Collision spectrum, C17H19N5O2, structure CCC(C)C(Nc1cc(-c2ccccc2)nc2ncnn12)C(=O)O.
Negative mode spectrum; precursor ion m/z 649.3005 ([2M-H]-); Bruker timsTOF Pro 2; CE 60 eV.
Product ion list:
M/Z	intensity
195.0681	100
210.0786	8
223.0863	4
280.1565	13
324.1459	2
